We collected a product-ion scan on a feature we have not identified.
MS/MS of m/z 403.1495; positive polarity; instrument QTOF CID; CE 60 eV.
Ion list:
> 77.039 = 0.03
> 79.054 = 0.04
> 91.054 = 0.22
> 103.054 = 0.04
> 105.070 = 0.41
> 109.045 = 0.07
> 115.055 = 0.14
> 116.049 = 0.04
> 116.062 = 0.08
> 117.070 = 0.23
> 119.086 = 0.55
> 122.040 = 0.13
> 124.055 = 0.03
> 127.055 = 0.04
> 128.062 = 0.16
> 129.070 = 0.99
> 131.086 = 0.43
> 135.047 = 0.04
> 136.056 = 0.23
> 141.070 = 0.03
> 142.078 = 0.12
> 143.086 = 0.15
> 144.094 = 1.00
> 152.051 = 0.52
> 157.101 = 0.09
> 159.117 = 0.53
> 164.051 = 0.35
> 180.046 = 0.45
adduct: [M+H]+
formula: C21H23FN2O3S
smiles: Cc1cccc(C2CCCN2S(=O)(=O)c2cc3c(cc2F)NC(=O)CC3)c1C
